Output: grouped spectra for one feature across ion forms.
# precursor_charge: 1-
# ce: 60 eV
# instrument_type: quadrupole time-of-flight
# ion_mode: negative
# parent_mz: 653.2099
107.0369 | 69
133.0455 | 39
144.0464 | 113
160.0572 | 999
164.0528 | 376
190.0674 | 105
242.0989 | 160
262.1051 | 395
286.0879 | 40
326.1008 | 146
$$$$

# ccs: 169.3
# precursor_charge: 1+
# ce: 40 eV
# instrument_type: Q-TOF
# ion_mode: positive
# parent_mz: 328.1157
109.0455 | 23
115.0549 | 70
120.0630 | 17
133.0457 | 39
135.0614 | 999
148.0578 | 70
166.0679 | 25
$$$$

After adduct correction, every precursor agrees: 327.1086 from 653.2099 as [2M-H]-, 327.1084 from 328.1157 as [M+H]+.
1. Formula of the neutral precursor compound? C16H16F3NO3
2. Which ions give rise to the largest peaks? from the [2M-H]- precursor, 326.1008 C16H15F3NO3-; 262.1051 C15H14F2NO-; 242.0989 C15H13FNO-; 164.0528 C6H8F2NO2-; 160.0572 C10H7FN-
3. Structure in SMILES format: O=C(O)C1CN(C(=O)C2CCc3cc(F)ccc32)CC1C(F)F
4. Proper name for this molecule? rac-(3R,4R)-4-(difluoromethyl)-1-(5-fluoro-2,3-dihydro-1H-indene-1-carbonyl)pyrrolidine-3-carboxylic acid
